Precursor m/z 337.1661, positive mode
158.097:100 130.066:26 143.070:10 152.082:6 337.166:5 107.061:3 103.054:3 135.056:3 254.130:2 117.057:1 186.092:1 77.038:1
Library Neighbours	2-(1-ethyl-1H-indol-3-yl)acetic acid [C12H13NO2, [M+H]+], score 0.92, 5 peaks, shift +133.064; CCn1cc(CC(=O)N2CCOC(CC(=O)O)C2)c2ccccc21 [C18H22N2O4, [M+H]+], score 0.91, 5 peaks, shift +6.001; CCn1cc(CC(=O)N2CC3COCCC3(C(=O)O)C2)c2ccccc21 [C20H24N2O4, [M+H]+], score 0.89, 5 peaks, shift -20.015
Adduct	[M+H]+
Formula	C19H20N4O2
Rdbe	12
Groups	amide, urea, benzene ring, indole
Smiles	CCn1cc(CC(=O)Nc2ccc(NC(N)=O)cc2)c2ccccc21
Instrument	Bruker timsTOF Pro 2
Collision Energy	20/40/60 eV combined
Ccs	185.7
